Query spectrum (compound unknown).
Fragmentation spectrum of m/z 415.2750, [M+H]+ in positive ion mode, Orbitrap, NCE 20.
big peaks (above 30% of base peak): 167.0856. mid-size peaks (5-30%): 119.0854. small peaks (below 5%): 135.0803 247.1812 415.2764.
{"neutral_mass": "414.2671", "precursor_ion": "C28H35N2O+", "fragments": "247.1812 C15H23N2O+; 167.0856 C13H11+; 119.0854 C9H11+", "formula": "C28H34N2O", "rdbe": "13", "class": "Benzene and substituted derivatives / Diphenylmethanes", "groups": "tertiary amine; benzene ring; piperazine", "smiles": "c1ccc(CCCN2CCN(CCOC(c3ccccc3)c3ccccc3)CC2)cc1"}
